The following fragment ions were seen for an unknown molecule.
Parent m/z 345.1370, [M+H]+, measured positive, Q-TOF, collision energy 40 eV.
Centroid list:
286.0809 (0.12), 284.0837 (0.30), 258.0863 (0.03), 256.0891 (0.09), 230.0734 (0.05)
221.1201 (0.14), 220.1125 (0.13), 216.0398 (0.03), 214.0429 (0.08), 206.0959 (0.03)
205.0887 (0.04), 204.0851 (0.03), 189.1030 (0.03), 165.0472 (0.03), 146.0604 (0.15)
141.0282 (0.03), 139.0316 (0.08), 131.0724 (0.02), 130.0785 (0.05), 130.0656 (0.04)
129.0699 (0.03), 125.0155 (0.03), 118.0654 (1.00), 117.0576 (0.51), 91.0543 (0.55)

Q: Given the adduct [M+H]+, what is the neutral mass? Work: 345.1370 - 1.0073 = 344.1297 Da.
Elemental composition C19H21ClN2O2 (+1.7 ppm, RDBE 10), picked from 70 formulas within 10 ppm.
Top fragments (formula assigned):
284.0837 C17H15ClNO+, loss of C2H7NO
256.0891 C16H15ClN+, loss of C3H7NO2
221.1201 C16H15N+, loss of C3H7ClNO2
220.1125 C16H14N+, loss of C3H8ClNO2
146.0604 C9H8NO+, loss of C10H14ClNO
139.0316 C8H8Cl+, loss of C11H14N2O2
118.0654 C8H8N+, loss of C11H14ClNO2
117.0576 C8H7N+, loss of C11H15ClNO2
91.0543 C7H7+, loss of C12H15ClN2O2; benzyl/tropylium
Structural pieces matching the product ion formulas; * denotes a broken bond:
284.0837 *C(=O)c1cccc(NC2CC(c3ccccc3Cl)C2)c1
256.0891 *c1cccc(NC2CC(c3ccccc3Cl)C2)c1
221.1201 *c1cccc(NC2CC(c3ccccc3*)C2)c1
220.1125 *c1cccc(NC2CC(c3ccccc3*)C2)c1
ID: O=C(NCCO)c1cccc(NC2CC(c3ccccc3Cl)C2)c1  FORMULA: C19H21ClN2O2
Chiral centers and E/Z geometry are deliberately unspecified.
